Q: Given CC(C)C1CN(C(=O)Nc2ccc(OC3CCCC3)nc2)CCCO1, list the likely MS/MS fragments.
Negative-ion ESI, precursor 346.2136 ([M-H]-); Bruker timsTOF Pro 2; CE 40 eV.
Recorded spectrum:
Big peaks at m/z 112.1125	135.0193.
Mid-size peaks at m/z 108.0323	163.0495	203.1181	233.1300	277.1432.
Small peaks at m/z 84.0816	119.0242	133.0396	204.0786	234.0882.
